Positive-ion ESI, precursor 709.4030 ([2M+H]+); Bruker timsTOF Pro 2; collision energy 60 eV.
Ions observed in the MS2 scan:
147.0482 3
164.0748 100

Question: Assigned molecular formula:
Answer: C18H30N2O3S
Question: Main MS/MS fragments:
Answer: 164.0748 C6H14NO2S+, 147.0482 C6H11O2S+
Question: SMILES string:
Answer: CC1CCC(NC(=O)NCC2C3CC4CC(C3)CC2C4)CS1(=O)=O
